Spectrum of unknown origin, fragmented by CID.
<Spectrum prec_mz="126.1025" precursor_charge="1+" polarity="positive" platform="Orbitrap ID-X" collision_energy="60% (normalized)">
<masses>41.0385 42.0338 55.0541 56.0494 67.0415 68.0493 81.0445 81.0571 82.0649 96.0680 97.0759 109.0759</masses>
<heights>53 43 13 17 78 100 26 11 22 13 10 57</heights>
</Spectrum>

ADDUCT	[M+H]+
NEUTRAL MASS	125.0953
PRECURSOR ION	C6H12N3+
NEUTRAL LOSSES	H3N (ammonia) to 109.0759
FORMULA	C6H11N3
CLASS	Amines
GROUPS	primary amine, imidazole
SMILES	Cn1cnc(CCN)c1
NAME	1-Methylhistamine
MAIN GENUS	Homo
